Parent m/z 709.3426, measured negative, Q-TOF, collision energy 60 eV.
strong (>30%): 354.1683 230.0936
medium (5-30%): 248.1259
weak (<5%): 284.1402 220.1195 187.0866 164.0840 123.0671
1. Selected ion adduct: [2M-H]-
2. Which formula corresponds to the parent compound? C17H21N7O2
3. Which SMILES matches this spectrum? CCCC(NC(=O)c1cnn(Cc2ccc(OC)cc2)c1)c1nnn[nH]1
